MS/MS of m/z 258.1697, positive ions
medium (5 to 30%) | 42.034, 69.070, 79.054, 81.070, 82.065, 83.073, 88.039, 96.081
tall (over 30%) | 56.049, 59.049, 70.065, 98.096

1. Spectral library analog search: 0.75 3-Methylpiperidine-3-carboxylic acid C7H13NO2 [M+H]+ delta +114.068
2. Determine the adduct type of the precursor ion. [M+H]+
3. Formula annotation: C13H23NO4
4. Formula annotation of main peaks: 98.096 C6H12N+; 70.065 C4H8N+; 69.070 C5H9+; 59.049 C3H7O+; 56.049 C3H6N+
5. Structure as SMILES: CCC(C(=O)OC)C(=O)N1CCC(C)C(OC)C1
6. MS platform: Orbitrap ID-X
7. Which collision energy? 60% (normalized)
